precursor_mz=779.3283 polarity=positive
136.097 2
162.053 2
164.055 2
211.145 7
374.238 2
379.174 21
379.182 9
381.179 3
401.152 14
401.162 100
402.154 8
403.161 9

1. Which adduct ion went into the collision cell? [2M+Na]+
2. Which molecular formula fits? C21H22N4O3
3. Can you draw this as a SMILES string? COC1CC(c2nnc(C)o2)N(C(=O)c2cc(C3CC3)nc3ccccc23)C1
4. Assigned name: 2-cyclopropyl-4-[(2R,4R)-4-methoxy-2-(5-methyl-1,3,4-oxadiazol-2-yl)pyrrolidine-1-carbonyl]quinoline
5. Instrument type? Bruker timsTOF Pro 2
6. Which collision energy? 60 eV
7. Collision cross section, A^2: 278.7
